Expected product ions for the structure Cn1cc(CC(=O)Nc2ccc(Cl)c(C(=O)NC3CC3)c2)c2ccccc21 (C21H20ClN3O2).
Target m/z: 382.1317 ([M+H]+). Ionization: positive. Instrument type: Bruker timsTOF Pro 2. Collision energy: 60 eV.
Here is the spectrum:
144.081	999	C10H10N+
233.108	528	C16H13N2+
123.995	337	C6H3ClN+
179.985	191	C8H3ClNO2+
218.092	107
143.074	90	C10H9N+
